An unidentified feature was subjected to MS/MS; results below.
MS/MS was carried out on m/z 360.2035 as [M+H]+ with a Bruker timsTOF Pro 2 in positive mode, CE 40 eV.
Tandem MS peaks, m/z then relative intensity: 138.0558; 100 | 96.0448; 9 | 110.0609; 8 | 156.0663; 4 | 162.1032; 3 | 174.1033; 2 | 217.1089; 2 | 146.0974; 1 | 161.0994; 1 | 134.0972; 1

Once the [M+H]+ adduct is accounted for, M = 360.2035 - 1.0073 = 359.1962 Da.
Formula: C18H25N5O3, +1.3 ppm, RDBE 9 (one of 40 candidates at 10 ppm).
Given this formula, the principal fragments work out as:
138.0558 C7H8NO2+, loss of C11H18N4O
110.0609 C6H8NO+, loss of C12H18N4O2
96.0448 C5H6NO+, loss of C13H20N4O2
Substructure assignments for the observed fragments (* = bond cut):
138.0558 *C(=O)c1nc(CC)oc1C
110.0609 *c1nc(CC)oc1C
Structure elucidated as c1(C2CN(C(=O)c3nc(CC)oc3C)CC2C2CC2)nc(COC)n[nH]1; its formula is C18H25N5O3.
Stereoisomers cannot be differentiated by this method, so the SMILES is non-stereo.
